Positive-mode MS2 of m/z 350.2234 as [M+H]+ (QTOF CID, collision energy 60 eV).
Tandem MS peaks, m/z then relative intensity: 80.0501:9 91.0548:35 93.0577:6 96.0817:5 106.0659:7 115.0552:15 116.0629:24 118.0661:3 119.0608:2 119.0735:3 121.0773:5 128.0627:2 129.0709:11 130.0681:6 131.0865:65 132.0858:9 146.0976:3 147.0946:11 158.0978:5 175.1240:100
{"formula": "C22H27N3O", "smiles": "Cc1cccc2c1CCC2NC(=O)N1CCCCCC1c1ccncc1"}
